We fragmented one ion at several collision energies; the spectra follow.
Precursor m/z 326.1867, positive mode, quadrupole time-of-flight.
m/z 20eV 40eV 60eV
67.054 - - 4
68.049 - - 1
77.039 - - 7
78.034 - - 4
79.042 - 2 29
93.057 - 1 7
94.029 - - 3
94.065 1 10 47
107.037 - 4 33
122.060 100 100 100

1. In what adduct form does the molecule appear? [M+H]+
2. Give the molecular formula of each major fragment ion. 122.060 C7H8NO+; 107.037 C6H5NO+; 94.065 C6H8N+; 79.042 C5H5N+
3. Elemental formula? C19H23N3O2
4. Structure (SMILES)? CCc1[nH]ccc1C(=O)NCC1CC(=O)N(C)C1c1ccccc1
